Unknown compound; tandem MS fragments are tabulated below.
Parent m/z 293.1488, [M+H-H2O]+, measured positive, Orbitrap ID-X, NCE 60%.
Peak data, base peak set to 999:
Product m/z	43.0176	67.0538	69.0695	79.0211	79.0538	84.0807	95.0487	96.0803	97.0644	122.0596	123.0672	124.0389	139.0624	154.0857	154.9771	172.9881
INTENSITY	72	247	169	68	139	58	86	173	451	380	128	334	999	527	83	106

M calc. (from [M+H-H2O]+): 293.1488 + 17.0033 = 310.1521 Da
Got 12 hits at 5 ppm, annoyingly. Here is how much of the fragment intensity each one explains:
C10H23ClN6O3 +0.2 ppm, 76%
C9H23N6O4P +0.8 ppm, 94%
C15H22N2O5 -2.5 ppm, 94%
Coverage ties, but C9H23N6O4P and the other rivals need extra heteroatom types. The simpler C15H22N2O5 is right (-2.5 ppm; RDBE 6).
Identify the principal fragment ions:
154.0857 C8H12NO2+, loss of C7H9NO2
139.0624 C7H9NO2+, loss of C8H12NO2
124.0389 C6H6NO2+, loss of C9H15NO2
122.0596 C7H8NO+, loss of C8H13NO3
97.0644 C6H9O+, loss of C9H12N2O3
96.0803 C6H10N+, loss of C9H11NO4
67.0538 C5H7+, loss of C10H14N2O4
Substructures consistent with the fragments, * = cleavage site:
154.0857 *Nc1ccc(OC)cc1OC
97.0644 *CC1(*)CCOCC1
Confirmed: COc1ccc(NC(=O)NCC2(O)CCOCC2)c(OC)c1 (C15H22N2O5).
